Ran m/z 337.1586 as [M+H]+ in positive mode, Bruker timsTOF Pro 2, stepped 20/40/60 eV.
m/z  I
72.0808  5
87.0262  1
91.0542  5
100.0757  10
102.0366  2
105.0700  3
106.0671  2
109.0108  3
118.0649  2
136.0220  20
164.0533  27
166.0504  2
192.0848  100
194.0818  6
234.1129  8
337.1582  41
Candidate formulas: C17H24N2O3S (+1.7 ppm), C12H25ClN6OS (+4.2 ppm), C15H21FN6S (-5.7 ppm); 50 CHNOPSFCl formulas within 10 ppm. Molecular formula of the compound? C17H24N2O3S. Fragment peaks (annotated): 192.0848 C11H14NS+, 164.0533 C9H10NS+, 100.0757 C5H10NO+. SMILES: CCCNC(=O)COC(=O)C(c1ccccc1)N1CCSCC1.
